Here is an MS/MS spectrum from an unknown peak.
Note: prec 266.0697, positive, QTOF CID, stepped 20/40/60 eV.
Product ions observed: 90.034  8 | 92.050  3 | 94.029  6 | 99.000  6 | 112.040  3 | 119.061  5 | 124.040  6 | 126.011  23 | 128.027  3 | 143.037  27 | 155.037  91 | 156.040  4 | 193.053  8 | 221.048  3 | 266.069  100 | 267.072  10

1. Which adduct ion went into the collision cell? [M+H]+
2. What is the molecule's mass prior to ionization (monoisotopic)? 265.0618
3. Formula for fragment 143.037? C6H8ClN2+
4. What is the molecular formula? C12H12ClN3O2
5. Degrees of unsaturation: 8
6. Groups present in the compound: imide; pyridine; pyrrolidine; aryl chloride
7. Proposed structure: Cc1ccnc(N2CC3C(=O)NC(=O)C3C2)c1Cl
8. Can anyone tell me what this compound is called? (3aR,6aS)-5-(3-chloro-4-methylpyridin-2-yl)-octahydropyrrolo[3,4-c]pyrrole-1,3-dione
